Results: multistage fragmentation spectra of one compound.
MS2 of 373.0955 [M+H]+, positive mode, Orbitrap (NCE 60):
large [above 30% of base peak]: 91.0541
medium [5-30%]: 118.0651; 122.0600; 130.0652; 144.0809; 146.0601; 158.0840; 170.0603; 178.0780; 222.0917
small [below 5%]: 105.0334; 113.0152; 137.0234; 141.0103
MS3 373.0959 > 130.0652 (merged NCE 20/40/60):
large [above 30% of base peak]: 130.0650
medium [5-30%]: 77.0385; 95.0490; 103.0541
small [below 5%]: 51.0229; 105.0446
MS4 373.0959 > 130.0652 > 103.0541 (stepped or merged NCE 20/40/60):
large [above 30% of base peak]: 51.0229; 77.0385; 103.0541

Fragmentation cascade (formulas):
C19H18ClN2O4+ -(C10H10ClNO4)-> C9H8N+ -(CHN)-> C8H7+
What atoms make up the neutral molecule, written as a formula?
C19H17ClN2O4
Predicted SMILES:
O=C(COc1ccc(Cl)cc1)NC(Cc1c[nH]c2ccccc12)C(=O)O
